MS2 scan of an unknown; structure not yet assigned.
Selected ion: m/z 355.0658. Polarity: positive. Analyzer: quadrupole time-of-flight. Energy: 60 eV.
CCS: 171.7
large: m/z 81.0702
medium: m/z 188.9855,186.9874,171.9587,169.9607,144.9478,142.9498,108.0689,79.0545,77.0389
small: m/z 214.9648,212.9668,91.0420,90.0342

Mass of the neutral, [M+H]+ basis: 355.0658 - 1.0073 = 354.0585 Da
Elemental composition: C15H19BrN2O3, +1.7 ppm, RDBE 7.
Product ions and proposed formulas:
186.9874 C6H8BrN2+, loss of C9H12O3
169.9607 C6H5BrN+, loss of C9H15NO3
108.0689 C6H8N2+, loss of C9H12BrO3
91.0420 C6H5N+, loss of C9H15BrNO3
81.0702 C6H9+, loss of C9H11BrN2O3
79.0545 C6H7+, loss of C9H13BrN2O3
77.0389 C6H5+, loss of C9H15BrN2O3
Each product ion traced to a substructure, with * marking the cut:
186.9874 *Nc1ccc(Br)c(C)n1
169.9607 *c1ccc(Br)c(C)n1
108.0689 *Nc1ccc(*)c(C)n1
91.0420 *c1ccc(*)c(C)n1
Identification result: methyl 3-[(5-bromo-6-methylpyridin-2-yl)carbamoyl]cyclohexane-1-carboxylate (C15H19BrN2O3) with SMILES COC(=O)C1CCCC(C(=O)Nc2ccc(Br)c(C)n2)C1.
